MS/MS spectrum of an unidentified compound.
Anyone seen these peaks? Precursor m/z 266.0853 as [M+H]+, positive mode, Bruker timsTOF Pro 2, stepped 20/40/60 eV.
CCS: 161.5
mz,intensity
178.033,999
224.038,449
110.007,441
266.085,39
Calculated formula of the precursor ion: C13H16NO3S+
Which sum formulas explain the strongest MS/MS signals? 224.038 C10H10NO3S+; 178.033 C9H8NOS+
NEUTRAL_LOSSES: C3H6 (propene) to 224.038, C4H8O2 (C4H8O2) to 178.033
Based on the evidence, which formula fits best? C13H15NO3S
Which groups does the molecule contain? ester, thiophene
Molecular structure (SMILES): Cc1oc(-c2cccs2)nc1CC(=O)OC(C)C
